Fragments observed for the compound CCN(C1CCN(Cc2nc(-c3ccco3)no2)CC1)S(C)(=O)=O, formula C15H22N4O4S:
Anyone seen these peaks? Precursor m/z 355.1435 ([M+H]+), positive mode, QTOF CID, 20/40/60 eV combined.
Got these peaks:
| m/z | rel. int. |
|---|---|
| 219.117 | 100 |
| 139.124 | 13 |
| 121.040 | 8 |
| 96.081 | 5 |
| 98.097 | 5 |
| 176.075 | 5 |
| 355.144 | 3 |
| 97.088 | 3 |
CCS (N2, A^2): 181.8
